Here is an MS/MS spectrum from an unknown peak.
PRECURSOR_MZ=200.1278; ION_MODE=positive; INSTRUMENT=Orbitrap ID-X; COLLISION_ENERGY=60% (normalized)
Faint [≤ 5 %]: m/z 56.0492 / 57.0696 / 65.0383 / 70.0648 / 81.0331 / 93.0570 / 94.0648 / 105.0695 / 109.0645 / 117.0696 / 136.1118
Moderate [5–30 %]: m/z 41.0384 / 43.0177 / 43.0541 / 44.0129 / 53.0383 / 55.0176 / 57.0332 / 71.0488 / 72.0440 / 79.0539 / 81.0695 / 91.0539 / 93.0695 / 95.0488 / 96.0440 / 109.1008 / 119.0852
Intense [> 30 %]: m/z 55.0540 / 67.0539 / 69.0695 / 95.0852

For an [M+H]+ ion, the uncharged species has mass 200.1278 - 1.0073 = 199.1205 Da.
Formula: C10H17NO3 | error -1.6 ppm | RDBE 3 | only hit within 5 ppm
Formulas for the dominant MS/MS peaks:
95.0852 C7H11+, loss of C3H7NO3
95.0488 C6H7O+, loss of C4H11NO2
93.0695 C7H9+, loss of C3H9NO3
81.0695 C6H9+, loss of C4H9NO3
79.0539 C6H7+, loss of C4H11NO3
69.0695 C5H9+, loss of C5H9NO3
67.0539 C5H7+, loss of C5H11NO3
55.0540 C4H7+, loss of C6H11NO3
41.0384 C3H5+, loss of C7H13NO3
Product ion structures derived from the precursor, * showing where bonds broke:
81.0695 *CC(*)CC(C)C
69.0695 *C(*)CC(C)C
67.0539 *C(*)CC(C)C
55.0540 *CC(C)C
The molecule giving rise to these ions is CC(C)CC1CC(C(=O)O)CC(=O)N1 (C10H17NO3).
